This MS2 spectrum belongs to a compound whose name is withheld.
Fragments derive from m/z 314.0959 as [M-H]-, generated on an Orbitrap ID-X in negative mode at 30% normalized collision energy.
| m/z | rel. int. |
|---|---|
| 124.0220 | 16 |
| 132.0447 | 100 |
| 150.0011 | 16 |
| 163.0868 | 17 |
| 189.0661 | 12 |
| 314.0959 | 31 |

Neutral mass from [M-H]-: 314.0959 + 1.0073 = 315.1032 Da.
24 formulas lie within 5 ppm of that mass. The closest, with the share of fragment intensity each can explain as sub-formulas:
C13H15F2N3O4 +0.4 ppm, 80%
C18H18ClNO2 +1.8 ppm, 62%
C9H14FN9OS +1.8 ppm, 92%
C16H17N3O2S -3.1 ppm, 100%
C16H14FN3O3 +4.0 ppm, 80%
Highest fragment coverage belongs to C16H17N3O2S, which deviates by -3.1 ppm and has RDBE 10.
Key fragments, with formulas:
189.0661 C10H9N2O2-, loss of C6H7NS
163.0868 C9H11N2O-, loss of C7H5NOS
150.0011 C7H4NOS-, loss of C9H12N2O
132.0447 C8H6NO-, loss of C8H10N2OS
124.0220 C6H6NS-, loss of C10H10N2O2
Bond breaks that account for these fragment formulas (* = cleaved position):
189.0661 *C(=O)Nc1ccc(CC(=O)NC)cc1
163.0868 *Nc1ccc(CC(=O)NC)cc1
150.0011 *C(=O)c1cccnc1SC
124.0220 *c1cccnc1SC
These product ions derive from CNC(=O)Cc1ccc(NC(=O)c2cccnc2SC)cc1, molecular formula C16H17N3O2S.
